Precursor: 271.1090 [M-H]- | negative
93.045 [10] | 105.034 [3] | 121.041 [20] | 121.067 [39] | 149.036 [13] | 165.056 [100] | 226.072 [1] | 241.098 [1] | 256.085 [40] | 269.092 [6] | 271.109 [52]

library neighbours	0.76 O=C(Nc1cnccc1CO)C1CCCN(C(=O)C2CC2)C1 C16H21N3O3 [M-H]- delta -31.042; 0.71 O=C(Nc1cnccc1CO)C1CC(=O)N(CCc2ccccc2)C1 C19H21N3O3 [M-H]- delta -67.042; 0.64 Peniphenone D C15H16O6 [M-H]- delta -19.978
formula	C15H16N2O3
smiles	COC(C(=O)Nc1cnccc1CO)c1ccccc1
name	N-[4-(hydroxymethyl)pyridin-3-yl]-2-methoxy-2-phenylacetamide
instrument	Bruker timsTOF Pro 2
collision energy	stepped 20/40/60 eV
ccs	173.5
